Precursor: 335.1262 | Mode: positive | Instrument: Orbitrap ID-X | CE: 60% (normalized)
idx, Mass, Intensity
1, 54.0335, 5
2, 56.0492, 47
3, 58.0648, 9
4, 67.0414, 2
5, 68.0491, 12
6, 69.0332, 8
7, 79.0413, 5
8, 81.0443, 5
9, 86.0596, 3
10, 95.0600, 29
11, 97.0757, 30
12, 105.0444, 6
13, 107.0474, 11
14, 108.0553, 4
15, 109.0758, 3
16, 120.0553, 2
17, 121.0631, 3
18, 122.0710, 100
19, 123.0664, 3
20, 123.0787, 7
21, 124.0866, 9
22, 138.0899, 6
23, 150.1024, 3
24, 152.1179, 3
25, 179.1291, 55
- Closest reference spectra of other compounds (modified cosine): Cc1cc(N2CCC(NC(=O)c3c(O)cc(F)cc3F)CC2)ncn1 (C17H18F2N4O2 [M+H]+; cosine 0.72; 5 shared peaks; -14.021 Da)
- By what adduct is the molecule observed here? [M+H]+
- Formula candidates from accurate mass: C14H20F6S (-0.2 ppm), C16H19ClN4O2 (-2.2 ppm), C12H25F2O4PS (+3.0 ppm); 42 CHNOPSFCl formulas within 5 ppm
- What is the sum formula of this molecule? C16H19ClN4O2
- Identify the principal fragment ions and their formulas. 179.1291 C9H15N4+; 122.0710 C6H8N3+; 97.0757 C5H9N2+; 95.0600 C5H7N2+; 56.0492 C3H6N+
- What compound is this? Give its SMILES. Cc1c(C=NNC(=O)C(C)(C)Oc2ccc(Cl)cc2)cnn1C
- Compound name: 2-(4-chlorophenoxy)-N'-[(1,5-dimethyl-1H-pyrazol-4-yl)methylene]-2-methylpropanohydrazide
